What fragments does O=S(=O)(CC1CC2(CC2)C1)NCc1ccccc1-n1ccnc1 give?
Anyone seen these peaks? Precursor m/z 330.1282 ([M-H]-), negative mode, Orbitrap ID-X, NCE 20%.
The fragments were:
{"mz": [63.9619,159.0478,330.1274],
 "rel_int": [5,9,100],
 "assignment": ["O2S-","C7H11O2S-","C17H20N3O2S-"]}
